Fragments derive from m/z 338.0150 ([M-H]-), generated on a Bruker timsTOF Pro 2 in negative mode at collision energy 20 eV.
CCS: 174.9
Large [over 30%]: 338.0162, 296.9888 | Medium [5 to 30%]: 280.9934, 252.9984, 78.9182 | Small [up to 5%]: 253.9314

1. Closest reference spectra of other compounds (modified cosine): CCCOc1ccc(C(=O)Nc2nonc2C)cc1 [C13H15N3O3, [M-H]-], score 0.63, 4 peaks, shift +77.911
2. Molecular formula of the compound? C13H14BrN3O3
3. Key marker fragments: 78.9182 = bromide
4. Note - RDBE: 8
5. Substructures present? amide, benzene ring, aryl bromide
6. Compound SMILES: Cc1nonc1NC(=O)c1cc(Br)cc(OC(C)C)c1
